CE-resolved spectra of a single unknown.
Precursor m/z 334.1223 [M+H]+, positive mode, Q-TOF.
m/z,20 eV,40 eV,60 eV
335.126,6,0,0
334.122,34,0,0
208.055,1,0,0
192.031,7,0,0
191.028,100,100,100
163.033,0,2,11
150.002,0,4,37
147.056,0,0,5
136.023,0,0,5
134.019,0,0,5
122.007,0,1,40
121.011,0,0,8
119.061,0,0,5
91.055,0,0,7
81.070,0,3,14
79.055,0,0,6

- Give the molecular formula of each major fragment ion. 191.028 C9H7N2OS+, 163.033 C8H7N2S+, 81.070 C6H9+
- Best-fit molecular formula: C16H19N3O3S
- SMILES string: Cn1cc(C(=O)NC2CCC(C(=O)O)CC2)c(-c2cccs2)n1
